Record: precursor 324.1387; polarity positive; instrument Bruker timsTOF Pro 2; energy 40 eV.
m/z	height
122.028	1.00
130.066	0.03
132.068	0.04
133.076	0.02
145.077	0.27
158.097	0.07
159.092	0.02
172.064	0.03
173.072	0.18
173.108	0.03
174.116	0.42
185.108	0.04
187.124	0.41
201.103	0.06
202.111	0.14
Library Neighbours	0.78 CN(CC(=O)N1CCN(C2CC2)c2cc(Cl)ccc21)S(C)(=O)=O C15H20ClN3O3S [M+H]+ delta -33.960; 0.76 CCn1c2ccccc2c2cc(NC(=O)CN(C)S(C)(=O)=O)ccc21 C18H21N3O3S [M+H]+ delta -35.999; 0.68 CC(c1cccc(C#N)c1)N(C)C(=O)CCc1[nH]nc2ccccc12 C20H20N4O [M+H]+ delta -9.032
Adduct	[M+H]+
Formula	C15H21N3O3S
Groups	amide, sulfonamide, benzene ring, indole
Name	2-(N-methylmethanesulfonamido)-N-(1-propyl-1H-indol-6-yl)acetamide
Smiles	CCCn1ccc2ccc(NC(=O)CN(C)S(C)(=O)=O)cc21
